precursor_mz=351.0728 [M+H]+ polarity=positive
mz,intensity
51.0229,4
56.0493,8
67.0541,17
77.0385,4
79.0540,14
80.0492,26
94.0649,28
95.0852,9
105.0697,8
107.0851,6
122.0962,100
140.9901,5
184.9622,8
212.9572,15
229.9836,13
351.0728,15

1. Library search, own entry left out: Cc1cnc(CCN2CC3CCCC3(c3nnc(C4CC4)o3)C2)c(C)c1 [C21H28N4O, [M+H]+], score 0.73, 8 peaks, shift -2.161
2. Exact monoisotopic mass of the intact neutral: 350.0656
3. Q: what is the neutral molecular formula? C17H16ClFN2OS
4. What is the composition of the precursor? C17H17ClFN2OS+
5. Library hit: N'-(bicyclo[2.2.1]hept-2-ylmethylene)-3-chloro-6-fluoro-1-benzothiophene-2-carbohydrazide
6. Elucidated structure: O=C(NN=CC1CC2CCC1C2)c1sc2cc(F)ccc2c1Cl
7. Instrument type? Orbitrap ID-X, MSn scans merged into one pseudo-MS2
8. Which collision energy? merged NCE 20/30/40/60
